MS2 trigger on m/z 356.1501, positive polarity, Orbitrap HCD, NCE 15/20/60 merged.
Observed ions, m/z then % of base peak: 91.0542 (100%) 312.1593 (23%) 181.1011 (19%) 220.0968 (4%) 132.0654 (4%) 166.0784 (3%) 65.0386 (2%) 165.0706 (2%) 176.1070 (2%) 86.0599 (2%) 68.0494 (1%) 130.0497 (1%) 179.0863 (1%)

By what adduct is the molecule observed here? [M+H]+
Neutral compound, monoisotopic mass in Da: 355.1420
Which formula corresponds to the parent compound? C20H21NO5
What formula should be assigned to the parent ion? C20H22NO5+
Candidate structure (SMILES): O(Cc1ccccc1)C(=O)N1CC(O)CC1C(=O)OCc1ccccc1
